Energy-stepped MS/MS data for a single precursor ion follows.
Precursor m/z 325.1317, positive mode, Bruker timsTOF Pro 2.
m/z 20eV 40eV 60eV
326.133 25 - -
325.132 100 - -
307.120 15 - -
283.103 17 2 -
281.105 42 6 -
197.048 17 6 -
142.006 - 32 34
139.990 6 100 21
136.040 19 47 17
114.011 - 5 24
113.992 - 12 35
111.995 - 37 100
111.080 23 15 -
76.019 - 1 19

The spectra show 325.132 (C16H22ClN2O3+) as the strongest signal at low energy, with 111.995 (C5H3ClN+) taking its place at high energy.
1. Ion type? [M+H]+
2. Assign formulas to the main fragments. 307.120 C16H20ClN2O2+; 281.105 C14H18ClN2O2+; 197.048 C9H10ClN2O+; 142.006 C6H5ClNO+; 139.990 C6H3ClNO+; 114.011 C5H5ClN+; 111.995 C5H3ClN+; 111.080 C7H11O+
3. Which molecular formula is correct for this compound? C16H21ClN2O3
4. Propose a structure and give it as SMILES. CC1CC2(CCO1)CN(C(=O)c1cncc(Cl)c1)CC(C)O2
